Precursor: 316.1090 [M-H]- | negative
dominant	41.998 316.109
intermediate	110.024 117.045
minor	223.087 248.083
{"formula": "C19H15N3O2", "precursor_ion": "C19H14N3O2-", "diagnostic_ions": "41.998 = cyanate", "smiles": "O=C(NC(c1ccccc1)c1nc2ccccc2[nH]1)c1ccco1", "instrument": "Orbitrap ID-X", "collision_energy": "stepped or merged NCE 20/45/60"}
